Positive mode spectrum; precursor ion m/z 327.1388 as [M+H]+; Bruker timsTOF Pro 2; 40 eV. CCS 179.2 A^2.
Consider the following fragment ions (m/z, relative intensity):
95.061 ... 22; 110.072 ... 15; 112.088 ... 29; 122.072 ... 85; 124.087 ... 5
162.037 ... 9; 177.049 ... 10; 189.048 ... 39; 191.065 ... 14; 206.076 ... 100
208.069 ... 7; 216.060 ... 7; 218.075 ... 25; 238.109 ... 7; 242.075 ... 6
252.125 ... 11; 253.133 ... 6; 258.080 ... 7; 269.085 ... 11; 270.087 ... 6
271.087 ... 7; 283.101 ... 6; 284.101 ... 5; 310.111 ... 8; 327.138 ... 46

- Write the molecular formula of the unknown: C16H18N6S
- Can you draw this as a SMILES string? Cc1nc(N2Cc3c(N)nn(C)c3C2)c2c3c(sc2n1)CCC3
